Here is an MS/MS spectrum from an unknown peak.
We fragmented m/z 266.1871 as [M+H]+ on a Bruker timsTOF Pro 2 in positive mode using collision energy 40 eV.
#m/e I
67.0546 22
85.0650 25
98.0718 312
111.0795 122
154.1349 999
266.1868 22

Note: [M+H]+ assumed; M = 266.1871 - 1.0073 = 265.1798 Da.
Within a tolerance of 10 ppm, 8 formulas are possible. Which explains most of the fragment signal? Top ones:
C7H23N9S +0.4 ppm, 33%
C14H23N3O2 +3.0 ppm, 100%
C12H28NO3P -3.2 ppm, 90%
C7H20FN9O +8.8 ppm, 33%
Fragment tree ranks C14H23N3O2 first (+3.0 ppm, RDBE 5).
Subformula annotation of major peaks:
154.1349 C8H16N3+, loss of C6H8O2
98.0718 C4H8N3+, loss of C10H16O2
Fragments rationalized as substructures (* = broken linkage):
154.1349 *Nc1cc(CC(C)C)nn1C
98.0718 *Nc1cc(*)nn1C
Result: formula C14H23N3O2, SMILES CC(C)Cc1cc(NC(=O)C2CCOCC2)n(C)n1
